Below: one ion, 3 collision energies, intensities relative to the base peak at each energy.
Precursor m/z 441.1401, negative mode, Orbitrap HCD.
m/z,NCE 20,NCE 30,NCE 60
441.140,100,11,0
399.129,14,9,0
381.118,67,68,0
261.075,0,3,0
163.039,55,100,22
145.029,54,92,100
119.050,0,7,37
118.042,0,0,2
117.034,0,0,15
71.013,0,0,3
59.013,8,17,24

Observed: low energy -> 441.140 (C20H25O11-) base peak; high energy -> 145.029 (C9H5O2-) base peak.
- What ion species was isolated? [M-H]-
- Note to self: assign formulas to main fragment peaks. 399.129 C18H23O10-, 381.118 C18H21O9-, 163.039 C9H7O3-, 145.029 C9H5O2-, 119.050 C8H7O-, 117.034 C8H5O-, 59.013 C2H3O2-
- Which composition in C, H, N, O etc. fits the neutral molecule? C20H26O11
- Superclass/class: Lipids and lipid-like molecules / Glycerolipids
- Which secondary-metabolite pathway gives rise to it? Shikimates and Phenylpropanoids; Phenylpropanoids (C6-C3); Cinnamic acids and derivatives
- Record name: Regaloside B
- Give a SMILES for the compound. CC(=O)OCC(COC(=O)C=Cc1ccc(O)cc1)OC1OC(CO)C(O)C(O)C1O
